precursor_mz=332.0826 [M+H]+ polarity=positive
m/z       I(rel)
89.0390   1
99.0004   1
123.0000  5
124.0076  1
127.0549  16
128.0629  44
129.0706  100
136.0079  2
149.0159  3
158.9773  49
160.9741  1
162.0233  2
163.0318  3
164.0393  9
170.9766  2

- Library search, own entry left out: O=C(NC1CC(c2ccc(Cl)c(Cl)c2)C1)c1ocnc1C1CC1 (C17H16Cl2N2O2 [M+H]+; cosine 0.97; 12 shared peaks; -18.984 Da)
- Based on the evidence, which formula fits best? C15H19Cl2NO3
- What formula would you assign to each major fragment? 164.0393 C10H9Cl+, 163.0318 C10H8Cl+, 158.9773 C7H5Cl2+, 129.0706 C10H9+, 128.0629 C10H8+, 127.0549 C10H7+, 123.0000 C7H4Cl+
- Report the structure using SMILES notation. CC(C)(O)C(O)C(=O)NCC1CC1c1ccc(Cl)cc1Cl
- Instrument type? Bruker timsTOF Pro 2
- CE: 60 eV
- Collision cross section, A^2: 176.8
